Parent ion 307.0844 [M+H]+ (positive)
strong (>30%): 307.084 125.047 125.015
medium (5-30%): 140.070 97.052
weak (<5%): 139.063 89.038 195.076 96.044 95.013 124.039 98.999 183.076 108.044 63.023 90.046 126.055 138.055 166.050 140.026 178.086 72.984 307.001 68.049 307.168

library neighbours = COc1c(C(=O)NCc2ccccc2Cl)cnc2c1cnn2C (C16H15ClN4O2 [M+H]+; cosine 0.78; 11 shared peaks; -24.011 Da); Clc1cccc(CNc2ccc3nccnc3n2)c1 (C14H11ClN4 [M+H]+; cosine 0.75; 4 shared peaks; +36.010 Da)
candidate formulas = C15H15ClN2O3 (0.0 ppm), C12H19Cl2F3O (+2.0 ppm), C10H16Cl2N6O (+2.8 ppm), C11H13F3N4OS (+3.0 ppm), C10H15ClF4N2O2 (+4.3 ppm); 30 CHNOPSFCl formulas within 5 ppm
formula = C15H15ClN2O3
fragments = 140.070 C7H10NO2+, 125.015 C7H6Cl+, 97.052 C5H7NO+
smiles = COc1cn(C)c(C(=O)NCc2ccc(Cl)cc2)cc1=O
instrument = Orbitrap ID-X, MSn scans merged into one pseudo-MS2
collision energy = merged NCE 15/20/40/60
